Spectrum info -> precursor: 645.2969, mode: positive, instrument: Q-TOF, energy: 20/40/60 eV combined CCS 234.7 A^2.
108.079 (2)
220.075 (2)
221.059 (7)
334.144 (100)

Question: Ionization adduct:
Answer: [2M+Na]+
Question: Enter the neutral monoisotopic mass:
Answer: 311.1533
Question: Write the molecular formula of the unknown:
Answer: C16H22FNO4
Question: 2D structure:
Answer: COc1ccc(CCC(=O)NC(C)(C(=O)O)C(C)C)cc1F
